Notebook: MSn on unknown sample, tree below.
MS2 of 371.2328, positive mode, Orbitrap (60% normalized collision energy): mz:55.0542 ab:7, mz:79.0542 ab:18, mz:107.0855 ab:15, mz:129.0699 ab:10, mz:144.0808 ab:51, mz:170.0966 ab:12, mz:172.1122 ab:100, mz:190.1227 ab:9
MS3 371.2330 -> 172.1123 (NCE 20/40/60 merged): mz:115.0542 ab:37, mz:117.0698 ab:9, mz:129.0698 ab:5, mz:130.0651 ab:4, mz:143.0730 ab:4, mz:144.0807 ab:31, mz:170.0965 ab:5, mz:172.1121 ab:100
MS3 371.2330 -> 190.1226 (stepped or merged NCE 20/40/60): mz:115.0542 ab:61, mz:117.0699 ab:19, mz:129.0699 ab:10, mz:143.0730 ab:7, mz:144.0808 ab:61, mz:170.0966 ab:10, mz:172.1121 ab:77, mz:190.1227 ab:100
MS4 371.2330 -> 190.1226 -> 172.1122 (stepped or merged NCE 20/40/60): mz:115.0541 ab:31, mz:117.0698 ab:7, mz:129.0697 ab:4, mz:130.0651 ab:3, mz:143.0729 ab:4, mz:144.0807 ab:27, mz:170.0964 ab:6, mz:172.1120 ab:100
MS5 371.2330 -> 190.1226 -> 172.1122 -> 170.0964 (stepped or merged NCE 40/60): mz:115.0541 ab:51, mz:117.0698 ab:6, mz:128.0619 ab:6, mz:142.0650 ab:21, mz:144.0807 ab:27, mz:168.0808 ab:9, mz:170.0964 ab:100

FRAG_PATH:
C22H31N2O3+ -(C10H17NO3)-> C12H14N+
C22H31N2O3+ -(C10H15NO2)-> C12H16NO+ -(H2O)-> C12H14N+ -(H2)-> C12H12N+
- Which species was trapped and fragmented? [M+H]+
- State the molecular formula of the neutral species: C22H30N2O3
- Deduced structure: O=C(CCC1CCCC1)NCC(=O)N1CCCC2(C1)OCc1ccccc12
